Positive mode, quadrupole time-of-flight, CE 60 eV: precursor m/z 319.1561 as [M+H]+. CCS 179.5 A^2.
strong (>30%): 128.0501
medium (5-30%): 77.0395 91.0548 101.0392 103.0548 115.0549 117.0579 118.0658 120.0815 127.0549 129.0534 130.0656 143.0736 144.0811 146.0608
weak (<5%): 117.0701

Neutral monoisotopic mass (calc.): 318.1481. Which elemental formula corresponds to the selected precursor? C19H19N4O+. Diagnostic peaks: 91.0548 = benzyl/tropylium; 77.0395 = phenyl. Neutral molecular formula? C19H18N4O. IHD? 13. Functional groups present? amide, benzene ring. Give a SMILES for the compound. Cc1c(CC(=O)N2CCc3ccccc32)nnn1-c1ccccc1.
